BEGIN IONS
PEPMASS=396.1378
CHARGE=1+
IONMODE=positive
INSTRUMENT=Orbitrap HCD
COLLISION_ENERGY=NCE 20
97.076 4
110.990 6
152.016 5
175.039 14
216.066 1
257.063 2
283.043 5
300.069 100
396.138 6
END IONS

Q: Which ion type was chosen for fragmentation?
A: [M+H]+
Q: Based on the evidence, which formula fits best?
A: C21H21N3O3S
Q: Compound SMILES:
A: COc1cccc2cc(C(=O)NCC(c3ccsc3)n3nc(C)cc3C)oc12
